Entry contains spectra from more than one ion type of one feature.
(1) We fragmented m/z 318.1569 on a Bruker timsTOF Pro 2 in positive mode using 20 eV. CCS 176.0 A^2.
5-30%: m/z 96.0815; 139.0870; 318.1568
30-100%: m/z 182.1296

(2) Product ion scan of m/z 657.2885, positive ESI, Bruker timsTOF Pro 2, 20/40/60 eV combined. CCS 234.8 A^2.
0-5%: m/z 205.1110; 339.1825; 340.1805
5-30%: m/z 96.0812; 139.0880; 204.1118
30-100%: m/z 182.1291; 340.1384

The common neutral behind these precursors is 317.1496 from 318.1569 as [M+H]+; 317.1496 from 657.2885 as [2M+Na]+.
FORMULA	C15H19N5O3
FRAGMENTS	from the [M+H]+ precursor, 182.1296 C9H16N3O+, 139.0870 C7H11N2O+, 96.0815 C6H10N+
SMILES	O=C1NCCN1C1CCN(Cc2nc(-c3ccoc3)no2)CC1
